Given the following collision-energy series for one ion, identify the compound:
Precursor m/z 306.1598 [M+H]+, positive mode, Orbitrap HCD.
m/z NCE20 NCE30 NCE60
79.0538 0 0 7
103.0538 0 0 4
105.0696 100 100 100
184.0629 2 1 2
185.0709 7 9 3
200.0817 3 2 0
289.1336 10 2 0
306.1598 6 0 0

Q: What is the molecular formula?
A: C19H19N3O
Q: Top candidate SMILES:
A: Cc1ccc(CNCc2cccc(Oc3ncccn3)c2)cc1
